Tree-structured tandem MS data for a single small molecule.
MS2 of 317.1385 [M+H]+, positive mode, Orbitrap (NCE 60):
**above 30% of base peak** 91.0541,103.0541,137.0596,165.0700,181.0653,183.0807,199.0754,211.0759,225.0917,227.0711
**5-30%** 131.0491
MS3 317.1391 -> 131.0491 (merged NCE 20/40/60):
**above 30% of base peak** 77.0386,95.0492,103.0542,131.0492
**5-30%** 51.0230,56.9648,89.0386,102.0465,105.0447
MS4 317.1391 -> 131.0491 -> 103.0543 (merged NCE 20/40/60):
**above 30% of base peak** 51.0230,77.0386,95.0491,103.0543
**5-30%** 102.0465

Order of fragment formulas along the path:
C18H21O5+ -(C9H14O4)-> C9H7O+ -(CO)-> C8H7+
{"formula": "C18H20O5", "class": "Phenylpropanoids and polyketides / Stilbenes", "smiles": "COc1ccc(C=Cc2cc(OC)c(OC)c(OC)c2)cc1O", "name": "Combretastatin A4", "reported_from": "Combretum erythrophyllum"}
